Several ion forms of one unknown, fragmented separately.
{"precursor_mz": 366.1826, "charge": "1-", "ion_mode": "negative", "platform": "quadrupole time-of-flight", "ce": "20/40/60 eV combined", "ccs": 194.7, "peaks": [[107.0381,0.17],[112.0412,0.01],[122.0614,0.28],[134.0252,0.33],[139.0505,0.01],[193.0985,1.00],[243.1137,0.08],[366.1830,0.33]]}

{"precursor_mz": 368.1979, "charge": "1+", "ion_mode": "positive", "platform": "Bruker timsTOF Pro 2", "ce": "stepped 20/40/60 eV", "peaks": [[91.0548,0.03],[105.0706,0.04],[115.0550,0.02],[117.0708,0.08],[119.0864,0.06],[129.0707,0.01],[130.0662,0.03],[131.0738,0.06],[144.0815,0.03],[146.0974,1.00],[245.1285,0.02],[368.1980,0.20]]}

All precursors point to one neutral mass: 367.1899 from 366.1826 as [M-H]-, 367.1906 from 368.1979 as [M+H]+.
- MolecularFormula: C21H25N3O3
- Assign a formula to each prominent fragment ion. from the [M-H]- precursor, 243.1137 C14H15N2O2-, 193.0985 C10H13N2O2-, 134.0252 C7H4NO2-, 122.0614 C7H8NO-, 107.0381 C6H5NO-
- Structure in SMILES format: COc1cccc(NC(=O)CN(C)C(=O)CN2CCc3ccccc3C2)c1
